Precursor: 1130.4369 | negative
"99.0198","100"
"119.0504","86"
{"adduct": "[M+Cl]-", "neutral_mass": "1095.4670", "formula": "C54H69N11O10S2", "class": "Amino acids, peptides, and analogues", "name": "Lanreotide", "smiles": "CC(C)C1NC(=O)C(CCCCN)NC(=O)C(Cc2c[nH]c3ccccc23)NC(=O)C(Cc2ccc(O)cc2)NC(=O)C(NC(=O)C(N)Cc2ccc3ccccc3c2)CSSCC(C(=O)NC(C(N)=O)C(C)O)NC1=O", "instrument": "Orbitrap ID-X", "collision_energy": "stepped or merged NCE 20/30/60"}
